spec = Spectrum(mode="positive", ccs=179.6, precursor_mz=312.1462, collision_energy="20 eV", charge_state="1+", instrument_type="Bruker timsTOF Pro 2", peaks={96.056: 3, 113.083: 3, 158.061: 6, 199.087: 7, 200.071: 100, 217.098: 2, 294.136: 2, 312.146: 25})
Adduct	[M+H]+
Neutral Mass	311.1382
Formula	C16H17N5O2
Fragments	200.071 C12H10NO2+, 199.087 C12H11N2O+, 158.061 C10H8NO+
Smiles	CC(NC(=O)CCc1ncc(-c2ccccc2)o1)c1nc[nH]n1
